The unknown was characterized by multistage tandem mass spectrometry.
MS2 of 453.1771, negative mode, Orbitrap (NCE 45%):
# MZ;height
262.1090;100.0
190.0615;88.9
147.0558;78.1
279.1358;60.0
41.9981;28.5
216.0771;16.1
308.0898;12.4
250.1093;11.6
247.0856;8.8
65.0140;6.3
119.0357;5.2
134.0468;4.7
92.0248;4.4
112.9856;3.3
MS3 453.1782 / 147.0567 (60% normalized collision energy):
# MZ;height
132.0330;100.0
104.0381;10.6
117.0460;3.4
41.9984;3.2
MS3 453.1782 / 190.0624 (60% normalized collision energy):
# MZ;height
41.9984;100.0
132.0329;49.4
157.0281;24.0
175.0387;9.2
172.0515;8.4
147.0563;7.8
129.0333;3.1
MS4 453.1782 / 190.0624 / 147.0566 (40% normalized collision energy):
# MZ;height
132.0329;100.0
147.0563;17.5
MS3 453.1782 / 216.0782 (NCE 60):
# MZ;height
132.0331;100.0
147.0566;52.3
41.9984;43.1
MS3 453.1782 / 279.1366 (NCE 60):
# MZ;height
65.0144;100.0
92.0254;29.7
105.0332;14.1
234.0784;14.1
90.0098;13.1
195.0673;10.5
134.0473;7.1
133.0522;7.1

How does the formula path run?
C24H21N8O2-, minus C16H14N6O gives C8H7N2O-
C24H21N8O2-, minus C15H13N5 gives C9H8N3O2-, minus CHNO gives C8H7N2O-
C24H21N8O2-, minus C13H11N5 gives C11H10N3O2-
C24H21N8O2-, minus C9H6N2O2 gives C15H15N6-
ADDUCT: [M-H]-
FORMULA: C24H22N8O2
SMILES: Cn1c(=O)[nH]c2ccc(C(=O)NCCC3CN(c4ncnc5[nH]ncc45)c4ccccc43)cc21
